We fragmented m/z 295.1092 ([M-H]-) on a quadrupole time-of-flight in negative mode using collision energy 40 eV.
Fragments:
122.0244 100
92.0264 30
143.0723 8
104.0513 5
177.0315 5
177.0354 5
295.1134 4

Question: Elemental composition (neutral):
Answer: C17H16N2O3
Question: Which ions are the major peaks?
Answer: 177.0315 C8H5N2O3-, 122.0244 C6H4NO2-, 104.0513 C7H6N-, 92.0264 C6H4O-
Question: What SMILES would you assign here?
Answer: O=C(NCc1ccc([N+](=O)[O-])cc1)C1(c2ccccc2)CC1
Question: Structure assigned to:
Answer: N-[(4-nitrophenyl)methyl]-1-phenylcyclopropane-1-carboxamide
